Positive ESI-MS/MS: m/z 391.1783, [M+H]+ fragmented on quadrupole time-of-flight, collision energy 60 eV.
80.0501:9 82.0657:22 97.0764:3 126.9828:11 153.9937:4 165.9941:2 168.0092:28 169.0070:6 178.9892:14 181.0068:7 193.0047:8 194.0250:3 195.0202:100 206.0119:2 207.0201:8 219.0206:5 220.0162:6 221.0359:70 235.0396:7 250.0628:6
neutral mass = 390.1701
candidate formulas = C20H27N2O4P (+0.5 ppm), C12H20F6N8 (-1.3 ppm), C17H25F3N4OS (+2.3 ppm), C19H32ClO4P (-4.2 ppm), C15H33ClFN2O2PS (+9.6 ppm); 110 CHNOPSFCl formulas within 10 ppm
formula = C17H25F3N4OS
smiles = FC(F)(F)c1cnc(N2CCN(CC(=O)NC3CCC(C)CC3)CC2)s1
